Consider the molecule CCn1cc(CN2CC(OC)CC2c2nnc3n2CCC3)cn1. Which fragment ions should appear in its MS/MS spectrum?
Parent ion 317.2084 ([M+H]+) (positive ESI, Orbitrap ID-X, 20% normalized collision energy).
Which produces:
mz:109.076 ab:75 C6H9N2+
mz:110.071 ab:4 C5H8N3+
mz:208.144 ab:100 C11H18N3O+
mz:218.140 ab:12
mz:317.208 ab:3 C16H25N6O+
